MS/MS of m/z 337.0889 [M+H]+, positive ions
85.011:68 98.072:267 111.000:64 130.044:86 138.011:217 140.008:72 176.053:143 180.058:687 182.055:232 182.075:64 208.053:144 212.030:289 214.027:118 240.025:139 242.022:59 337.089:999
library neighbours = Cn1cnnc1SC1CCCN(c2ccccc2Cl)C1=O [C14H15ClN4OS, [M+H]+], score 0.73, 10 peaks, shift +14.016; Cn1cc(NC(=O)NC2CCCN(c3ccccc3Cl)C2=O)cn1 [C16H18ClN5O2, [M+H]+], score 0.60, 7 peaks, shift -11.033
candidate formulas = C15H17ClN4OS (+1.4 ppm), C12H18ClFN4O2S (-2.0 ppm), C17H15ClF2N2O (-7.4 ppm), C10H14F6N4S (-8.1 ppm), C18H13FN4S (-8.5 ppm); 102 CHNOPSFCl formulas within 10 ppm
formula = C15H17ClN4OS
fragments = 240.025 C11H11ClNOS+; 212.030 C10H11ClNS+; 208.053 C11H11ClNO+; 180.058 C10H11ClN+; 176.053 C10H10NS+; 138.011 C7H5ClN+; 130.044 C4H8N3S+; 98.072 C4H8N3+
smiles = CCc1nnc(SC2CCCN(c3ccccc3Cl)C2=O)[nH]1
instrument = Bruker timsTOF Pro 2
collision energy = stepped 20/40/60 eV
ccs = 174.7
